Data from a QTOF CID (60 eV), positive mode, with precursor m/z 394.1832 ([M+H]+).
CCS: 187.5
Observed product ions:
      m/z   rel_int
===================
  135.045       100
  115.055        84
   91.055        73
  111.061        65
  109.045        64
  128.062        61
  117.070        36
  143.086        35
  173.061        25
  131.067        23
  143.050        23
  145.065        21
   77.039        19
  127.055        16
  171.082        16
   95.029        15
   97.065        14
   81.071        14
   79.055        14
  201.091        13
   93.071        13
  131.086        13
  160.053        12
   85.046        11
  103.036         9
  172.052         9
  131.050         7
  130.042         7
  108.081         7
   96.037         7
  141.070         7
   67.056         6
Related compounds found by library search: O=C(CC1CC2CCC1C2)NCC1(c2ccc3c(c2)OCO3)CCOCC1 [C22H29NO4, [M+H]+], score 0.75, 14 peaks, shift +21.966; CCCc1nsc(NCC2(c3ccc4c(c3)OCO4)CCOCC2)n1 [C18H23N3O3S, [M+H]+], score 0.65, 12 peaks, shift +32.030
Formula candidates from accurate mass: C21H25F2NO4 (+1.9 ppm), C11H23F4N7O4 (+2.9 ppm), C13H30ClF2N5O2S (-4.5 ppm); 85 CHNOPSFCl formulas within 10 ppm
Top-ranked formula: C21H25F2NO4
Hydrogen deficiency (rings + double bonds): 9
Compound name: N-{[4-(1,3-dioxaindan-5-yl)oxan-4-yl]methyl}-7,7-difluorobicyclo[4.1.0]heptane-2-carboxamide
Structure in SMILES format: C1Oc2ccc(C3(CNC(=O)C4CCCC5C4C5(F)F)CCOCC3)cc2O1
